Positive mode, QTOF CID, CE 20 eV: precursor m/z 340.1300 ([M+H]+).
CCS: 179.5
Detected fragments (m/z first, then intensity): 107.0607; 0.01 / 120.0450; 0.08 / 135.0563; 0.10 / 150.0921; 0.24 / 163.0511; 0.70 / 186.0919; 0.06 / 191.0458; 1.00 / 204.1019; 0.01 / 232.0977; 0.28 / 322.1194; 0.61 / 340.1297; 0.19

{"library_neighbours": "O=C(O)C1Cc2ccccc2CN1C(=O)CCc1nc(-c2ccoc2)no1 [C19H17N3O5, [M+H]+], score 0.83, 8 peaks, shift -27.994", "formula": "C18H17N3O4", "groups": "amide, phenol, benzene ring, furan", "smiles": "O=C(CCc1nc(-c2ccoc2)no1)N1CCCc2cccc(O)c21", "name": "3-[3-(furan-3-yl)-1,2,4-oxadiazol-5-yl]-1-(8-hydroxy-1,2,3,4-tetrahydroquinolin-1-yl)propan-1-one"}
